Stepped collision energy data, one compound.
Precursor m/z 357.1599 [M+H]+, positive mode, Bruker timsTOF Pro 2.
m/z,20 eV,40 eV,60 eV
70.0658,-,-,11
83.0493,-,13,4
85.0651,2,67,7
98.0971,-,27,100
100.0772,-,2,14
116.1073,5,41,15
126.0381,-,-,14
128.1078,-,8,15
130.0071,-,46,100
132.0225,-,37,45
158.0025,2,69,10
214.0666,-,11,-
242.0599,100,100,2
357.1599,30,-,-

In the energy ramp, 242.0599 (C9H12N3O3S+) starts as the base peak and 98.0971 (C6H12N+) ends as it.
FORMULA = C15H24N4O4S
SMILES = CC1CN(C(=O)CSc2n[nH]c(=O)n2CC2CCCO2)CC(C)O1
